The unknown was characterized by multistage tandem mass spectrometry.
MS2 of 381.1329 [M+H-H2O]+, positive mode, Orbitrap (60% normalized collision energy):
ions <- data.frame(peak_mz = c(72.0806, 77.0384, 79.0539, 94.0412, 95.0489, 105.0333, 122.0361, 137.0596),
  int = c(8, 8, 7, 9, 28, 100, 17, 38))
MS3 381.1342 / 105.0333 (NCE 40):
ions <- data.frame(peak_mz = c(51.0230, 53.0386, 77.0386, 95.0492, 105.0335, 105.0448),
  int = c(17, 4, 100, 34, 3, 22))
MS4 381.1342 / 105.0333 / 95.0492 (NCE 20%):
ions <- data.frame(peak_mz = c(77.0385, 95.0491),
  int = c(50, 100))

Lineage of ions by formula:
C22H21O6+, minus C15H16O5 gives C7H5O+
formula	C22H22O7
smiles	COC1C=C(COC(=O)c2ccccc2)C(O)C(OC(=O)c2ccccc2)C1O
